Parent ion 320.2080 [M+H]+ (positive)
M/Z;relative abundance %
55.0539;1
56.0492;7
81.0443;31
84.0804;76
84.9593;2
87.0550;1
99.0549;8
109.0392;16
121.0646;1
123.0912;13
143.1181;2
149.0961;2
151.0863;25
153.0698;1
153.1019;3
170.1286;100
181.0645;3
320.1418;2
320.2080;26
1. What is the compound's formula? C16H25N5O2
2. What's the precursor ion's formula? C16H26N5O2+
3. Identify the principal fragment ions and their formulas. 170.1286 C8H16N3O+; 151.0863 C8H11N2O+; 109.0392 C5H5N2O+; 84.0804 C5H10N+; 81.0443 C4H5N2+
4. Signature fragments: 84.0804 = tetrahydropyridinium (piperidine type)
5. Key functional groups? amide; urea; piperidine; pyrazole
6. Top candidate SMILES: CC(C)n1ccc(CC(=O)N2CCCC(N3CCNC3=O)C2)n1
7. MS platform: Orbitrap ID-X
8. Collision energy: merged NCE 20/30/60
